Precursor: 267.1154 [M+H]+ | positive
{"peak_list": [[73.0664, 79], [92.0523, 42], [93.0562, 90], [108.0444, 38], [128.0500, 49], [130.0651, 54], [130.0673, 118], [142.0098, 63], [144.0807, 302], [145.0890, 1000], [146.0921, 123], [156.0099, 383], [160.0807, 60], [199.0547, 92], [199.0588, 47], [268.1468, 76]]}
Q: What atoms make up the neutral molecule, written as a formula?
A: C13H18N2O2S
Q: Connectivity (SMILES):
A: CC#CCNc1ccc(S(=O)(=O)NC(C)C)cc1
Q: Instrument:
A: Bruker timsTOF Pro 2
Q: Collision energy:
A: 20 eV
Q: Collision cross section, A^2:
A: 171.5
